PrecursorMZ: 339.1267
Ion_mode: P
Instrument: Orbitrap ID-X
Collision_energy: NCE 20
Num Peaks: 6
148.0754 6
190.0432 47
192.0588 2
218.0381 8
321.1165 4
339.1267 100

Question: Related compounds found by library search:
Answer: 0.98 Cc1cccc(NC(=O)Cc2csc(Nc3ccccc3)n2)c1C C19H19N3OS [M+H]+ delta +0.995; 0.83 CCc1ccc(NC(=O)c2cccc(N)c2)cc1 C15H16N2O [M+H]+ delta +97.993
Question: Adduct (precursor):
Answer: [M+H]+
Question: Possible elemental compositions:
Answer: C11H21F3O8 (+1.7 ppm), C13H18F4N4S (+1.8 ppm), C18H18N4OS (-2.1 ppm), C18H24ClO2P (-2.4 ppm); 35 CHNOPSFCl formulas within 5 ppm
Question: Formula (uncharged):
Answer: C18H18N4OS
Question: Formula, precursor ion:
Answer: C18H19N4OS+
Question: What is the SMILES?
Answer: CCc1ccccc1NC(=O)Cc1csc(Nc2ccccn2)n1
